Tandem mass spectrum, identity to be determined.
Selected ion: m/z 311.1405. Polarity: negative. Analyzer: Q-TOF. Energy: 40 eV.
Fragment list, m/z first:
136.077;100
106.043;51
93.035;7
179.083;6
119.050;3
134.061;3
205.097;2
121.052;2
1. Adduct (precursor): [M-H]-
2. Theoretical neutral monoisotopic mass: 312.1474
3. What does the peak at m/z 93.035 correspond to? C6H5O-
4. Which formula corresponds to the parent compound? C18H20N2O3
5. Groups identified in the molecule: phenol, urea, benzene ring
6. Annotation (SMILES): CN(Cc1cccc(O)c1)C(=O)NCC1Cc2ccccc2O1
